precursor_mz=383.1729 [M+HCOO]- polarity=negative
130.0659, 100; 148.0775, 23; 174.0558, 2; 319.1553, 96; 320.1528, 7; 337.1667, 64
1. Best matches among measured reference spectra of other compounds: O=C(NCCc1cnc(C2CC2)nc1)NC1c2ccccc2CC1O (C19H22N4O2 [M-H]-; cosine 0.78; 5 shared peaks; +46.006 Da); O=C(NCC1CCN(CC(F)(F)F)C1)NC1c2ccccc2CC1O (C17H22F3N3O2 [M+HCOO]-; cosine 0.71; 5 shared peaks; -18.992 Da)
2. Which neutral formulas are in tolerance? C19H22N4O2 (+1.2 ppm), C9H20F2N10O2 (+2.4 ppm), C16H26N4O2S (-8.7 ppm); 39 CHNOPSFCl formulas within 10 ppm
3. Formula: C19H22N4O2
4. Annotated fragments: 337.1667 C19H21N4O2-; 319.1553 C19H19N4O-; 148.0775 C9H10NO-; 130.0659 C9H8N-
5. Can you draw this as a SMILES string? O=C(NC1CCN(c2ccccn2)C1)NC1c2ccccc2CC1O
6. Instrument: Bruker timsTOF Pro 2
7. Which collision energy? 20 eV
8. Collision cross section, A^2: 199.8
